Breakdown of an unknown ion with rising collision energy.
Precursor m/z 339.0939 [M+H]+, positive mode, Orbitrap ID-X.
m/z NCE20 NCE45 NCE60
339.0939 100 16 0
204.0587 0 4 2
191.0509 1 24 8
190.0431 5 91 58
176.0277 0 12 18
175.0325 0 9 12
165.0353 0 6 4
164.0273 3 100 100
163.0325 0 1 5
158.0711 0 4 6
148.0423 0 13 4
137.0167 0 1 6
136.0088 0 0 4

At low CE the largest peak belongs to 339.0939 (C14H19N4O2S2+); by high CE, 164.0273 (C7H6N3S+) is largest.
What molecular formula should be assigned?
C14H18N4O2S2
Structure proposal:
CN(CC1CN(c2ncnc3ccsc23)C1)S(=O)(=O)C1CC1
